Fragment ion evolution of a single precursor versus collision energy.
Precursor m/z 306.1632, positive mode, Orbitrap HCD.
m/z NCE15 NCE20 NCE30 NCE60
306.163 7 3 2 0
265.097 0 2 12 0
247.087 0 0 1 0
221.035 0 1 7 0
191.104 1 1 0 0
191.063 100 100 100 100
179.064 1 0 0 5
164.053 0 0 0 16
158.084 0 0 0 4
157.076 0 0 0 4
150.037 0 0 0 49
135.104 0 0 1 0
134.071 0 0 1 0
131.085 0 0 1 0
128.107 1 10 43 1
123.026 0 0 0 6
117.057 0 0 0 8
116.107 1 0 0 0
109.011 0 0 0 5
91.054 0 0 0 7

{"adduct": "[M+H]+", "formula": "C16H23N3OS", "smiles": "C(NCc1sc2nc(C)nc(C)c2c1C)C1CCCCO1"}
